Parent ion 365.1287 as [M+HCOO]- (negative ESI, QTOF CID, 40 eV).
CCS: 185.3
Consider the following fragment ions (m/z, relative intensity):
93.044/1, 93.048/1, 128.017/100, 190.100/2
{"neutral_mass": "320.1307", "candidate_formulas": "C15H20N4O2S (-0.6 ppm), C9H23Cl2FN6O (+3.3 ppm), C14H22ClF5 (-7.9 ppm); 48 CHNOPSFCl formulas within 10 ppm", "formula": "C15H20N4O2S", "fragments": "128.017 C5H6NOS-", "smiles": "Cc1sc(=O)n(CCC(=O)NCCNc2ccccn2)c1C", "name": "3-(4,5-dimethyl-2-oxo-2,3-dihydro-1,3-thiazol-3-yl)-N-{2-[(pyridin-2-yl)amino]ethyl}propanamide"}
